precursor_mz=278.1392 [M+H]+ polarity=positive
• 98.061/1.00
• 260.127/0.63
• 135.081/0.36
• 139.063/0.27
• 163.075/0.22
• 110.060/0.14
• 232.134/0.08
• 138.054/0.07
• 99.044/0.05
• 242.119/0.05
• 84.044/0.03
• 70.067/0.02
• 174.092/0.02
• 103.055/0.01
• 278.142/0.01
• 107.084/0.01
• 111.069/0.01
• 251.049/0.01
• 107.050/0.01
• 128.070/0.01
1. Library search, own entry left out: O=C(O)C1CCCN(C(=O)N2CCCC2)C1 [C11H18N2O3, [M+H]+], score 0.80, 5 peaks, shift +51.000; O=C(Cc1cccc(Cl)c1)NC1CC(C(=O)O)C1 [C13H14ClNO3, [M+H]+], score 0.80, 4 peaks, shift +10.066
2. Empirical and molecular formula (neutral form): C15H19NO4
3. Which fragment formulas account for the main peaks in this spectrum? 260.127 C15H18NO3+; 135.081 C9H11O+; 98.061 C5H8NO+
4. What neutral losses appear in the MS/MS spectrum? H2O (water) to 260.127
5. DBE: 7
6. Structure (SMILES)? C(Oc1cc(C)ccc1C)C(=O)NC1CC(C(=O)O)C1
7. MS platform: Bruker timsTOF Pro 2
8. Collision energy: 20 eV
9. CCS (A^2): 250.1
